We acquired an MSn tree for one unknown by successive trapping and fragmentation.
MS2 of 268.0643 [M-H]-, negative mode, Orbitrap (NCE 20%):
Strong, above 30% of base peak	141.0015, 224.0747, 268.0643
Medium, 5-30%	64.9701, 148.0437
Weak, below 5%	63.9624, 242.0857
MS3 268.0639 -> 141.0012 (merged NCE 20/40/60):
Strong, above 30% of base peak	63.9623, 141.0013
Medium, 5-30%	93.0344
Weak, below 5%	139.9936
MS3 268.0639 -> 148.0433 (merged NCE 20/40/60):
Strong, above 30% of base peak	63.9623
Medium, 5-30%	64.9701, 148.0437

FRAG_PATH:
C12H14NO4S- -(C6H9NO2)-> C6H5O2S-
C12H14NO4S- -(C7H4O2)-> C5H10NO2S-
formula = C12H15NO4S
smiles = O=C(O)c1ccc(S(=O)(=O)N2CCCCC2)cc1
name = 4-(piperidine-1-sulfonyl)benzoic acid
